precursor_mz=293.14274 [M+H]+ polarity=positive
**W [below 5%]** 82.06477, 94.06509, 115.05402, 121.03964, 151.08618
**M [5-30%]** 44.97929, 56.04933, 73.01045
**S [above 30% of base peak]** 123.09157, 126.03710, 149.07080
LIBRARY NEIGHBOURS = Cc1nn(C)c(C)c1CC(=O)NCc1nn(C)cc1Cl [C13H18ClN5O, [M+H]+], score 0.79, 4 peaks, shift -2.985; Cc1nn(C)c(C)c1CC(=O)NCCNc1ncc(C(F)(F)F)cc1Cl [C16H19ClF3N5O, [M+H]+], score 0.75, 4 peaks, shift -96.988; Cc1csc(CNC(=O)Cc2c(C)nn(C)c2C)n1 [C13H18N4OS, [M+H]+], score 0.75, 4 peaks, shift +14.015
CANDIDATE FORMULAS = C14H20N4OS (-1.1 ppm), C8H19F3N4O4 (-1.3 ppm), C14H26ClO2P (-1.5 ppm); 11 CHNOPSFCl formulas within 5 ppm
FORMULA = C14H20N4OS
FRAGMENTS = 149.07080 C8H9N2O+, 126.03710 C6H8NS+, 123.09157 C7H11N2+, 56.04933 C3H6N+
RDBE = 7
SMILES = Cc1csc(C(C)NC(=O)Cc2c(C)nn(C)c2C)n1
INSTRUMENT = Orbitrap ID-X
COLLISION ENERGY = NCE 60%
